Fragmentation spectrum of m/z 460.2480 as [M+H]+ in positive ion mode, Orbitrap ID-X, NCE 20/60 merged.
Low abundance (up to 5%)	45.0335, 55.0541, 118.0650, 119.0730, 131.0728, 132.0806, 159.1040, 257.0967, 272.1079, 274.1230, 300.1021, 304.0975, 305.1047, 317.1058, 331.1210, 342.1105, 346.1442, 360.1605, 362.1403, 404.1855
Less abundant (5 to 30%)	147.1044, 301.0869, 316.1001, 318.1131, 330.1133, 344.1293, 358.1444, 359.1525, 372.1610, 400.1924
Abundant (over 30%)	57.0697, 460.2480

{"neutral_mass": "459.2410", "formula": "C29H33NO4", "class": "Terphenyls", "groups": "carboxylic acid, alcohol, aniline nitrogen, benzene ring, pyrrolidine", "name": "Trifarotene", "smiles": "CC(C)(C)c1cc(-c2cc(-c3ccc(C(=O)O)cc3)ccc2OCCO)ccc1N1CCCC1"}
